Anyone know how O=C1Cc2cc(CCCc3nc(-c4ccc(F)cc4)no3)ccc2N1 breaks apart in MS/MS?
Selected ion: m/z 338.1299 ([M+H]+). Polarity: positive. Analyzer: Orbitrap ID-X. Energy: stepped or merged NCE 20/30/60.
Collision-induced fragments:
MINOR at m/z 95.0239.
INTERMEDIATE at m/z 118.0651 129.0698 132.0808 146.0963 156.0807 160.0756 174.0914 184.0756.
DOMINANT at m/z 146.0600 202.0862.
